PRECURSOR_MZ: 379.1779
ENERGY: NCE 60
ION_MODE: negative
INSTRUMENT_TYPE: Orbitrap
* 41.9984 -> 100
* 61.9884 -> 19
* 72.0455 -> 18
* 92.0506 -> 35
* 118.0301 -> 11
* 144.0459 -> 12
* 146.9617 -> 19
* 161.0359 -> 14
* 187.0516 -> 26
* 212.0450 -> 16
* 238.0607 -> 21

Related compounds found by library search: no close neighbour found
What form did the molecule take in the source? [M-H]-
Formulas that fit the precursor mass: C14H29F4N2O3P (0.0 ppm), C21H24N4O3 (+0.9 ppm), C18H31ClF2N2S (-3.4 ppm), C15H25N8O2P (+3.6 ppm), C16H33ClN4S2 (+4.4 ppm); 35 CHNOPSFCl formulas within 5 ppm
Formula: C21H24N4O3
Diagnostic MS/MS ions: 41.9984 = cyanate
What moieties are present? amide; benzene ring; pyridine
Enter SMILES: CCC(=O)N1CCCN(C(=O)c2cccc(NC(=O)c3cccnc3)c2)CC1
Best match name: N-[3-(4-propanoyl-1,4-diazepane-1-carbonyl)phenyl]pyridine-3-carboxamide
